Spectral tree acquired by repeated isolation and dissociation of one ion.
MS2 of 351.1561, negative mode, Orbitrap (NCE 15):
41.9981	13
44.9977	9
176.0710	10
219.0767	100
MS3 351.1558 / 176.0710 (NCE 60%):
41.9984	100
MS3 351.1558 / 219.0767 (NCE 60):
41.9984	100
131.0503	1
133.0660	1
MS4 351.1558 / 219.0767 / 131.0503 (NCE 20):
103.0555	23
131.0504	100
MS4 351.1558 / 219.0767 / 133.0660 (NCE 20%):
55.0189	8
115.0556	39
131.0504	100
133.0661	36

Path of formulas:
C17H23N2O6-, minus C7H13NO4 gives C10H10NO2-
C17H23N2O6-, minus C6H12O3 gives C11H11N2O3-, minus C2H4N2O2 gives C9H7O-
C17H23N2O6-, minus C6H12O3 gives C11H11N2O3-, minus C2H2N2O2 gives C9H9O-
{"adduct": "[M+HCOO]-", "formula": "C16H22N2O4", "smiles": "NC(=O)C(O)C(Cc1ccccc1)NC(=O)OC1CCCC1"}
